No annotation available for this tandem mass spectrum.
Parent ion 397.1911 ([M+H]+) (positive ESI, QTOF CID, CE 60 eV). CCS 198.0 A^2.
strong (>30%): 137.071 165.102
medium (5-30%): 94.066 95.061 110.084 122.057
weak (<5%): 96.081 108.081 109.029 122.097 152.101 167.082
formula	C18H28N4O4S
smiles	CCn1nc(C(C)C)cc1C(=O)N1CC2(C1)C(C(=O)N(C)C)CCS2(=O)=O
